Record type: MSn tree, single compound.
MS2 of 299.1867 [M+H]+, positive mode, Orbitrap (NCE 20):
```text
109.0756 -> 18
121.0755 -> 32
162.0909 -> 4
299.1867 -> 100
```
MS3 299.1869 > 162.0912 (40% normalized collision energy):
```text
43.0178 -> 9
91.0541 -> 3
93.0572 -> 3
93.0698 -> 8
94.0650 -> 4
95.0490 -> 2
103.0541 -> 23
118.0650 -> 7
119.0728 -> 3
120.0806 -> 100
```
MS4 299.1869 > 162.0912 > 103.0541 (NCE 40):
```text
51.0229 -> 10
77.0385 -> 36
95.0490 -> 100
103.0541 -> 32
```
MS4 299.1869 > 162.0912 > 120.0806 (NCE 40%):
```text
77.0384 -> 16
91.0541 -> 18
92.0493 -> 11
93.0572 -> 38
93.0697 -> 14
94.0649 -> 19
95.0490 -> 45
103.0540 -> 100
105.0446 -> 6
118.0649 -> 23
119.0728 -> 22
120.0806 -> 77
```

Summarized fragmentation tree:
C17H23N4O+ -(C7H11N3)-> C10H12NO+ -(C2H5NO)-> C8H7+
C17H23N4O+ -(C7H11N3)-> C10H12NO+ -(C2H2O)-> C8H10N+
Q: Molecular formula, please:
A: C17H22N4O
Q: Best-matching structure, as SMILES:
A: CC(=O)Nc1cccc(C(C)NCc2cnc3n2CCC3)c1
